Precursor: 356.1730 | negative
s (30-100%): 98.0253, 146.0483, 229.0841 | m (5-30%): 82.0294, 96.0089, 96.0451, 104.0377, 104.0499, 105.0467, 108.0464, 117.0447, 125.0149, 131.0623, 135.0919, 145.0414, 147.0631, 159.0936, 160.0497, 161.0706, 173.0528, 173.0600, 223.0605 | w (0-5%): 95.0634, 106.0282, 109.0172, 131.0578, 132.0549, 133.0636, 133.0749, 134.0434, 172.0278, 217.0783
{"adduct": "[M-H]-", "formula": "C18H23N5O3", "fragments": "161.0706 C9H9N2O-; 145.0414 C8H5N2O-; 104.0377 C6H4N2-; 98.0253 C4H4NO2-; 96.0089 C4H2NO2-", "rdbe": "10", "groups": "amide, lactam, pyrazole", "smiles": "Cc1cc(CNC(=O)C2CC(=O)N(C3CC3)C2c2cnn(C)c2C)on1", "instrument": "Bruker timsTOF Pro 2", "collision_energy": "60 eV", "ccs": "190.3"}
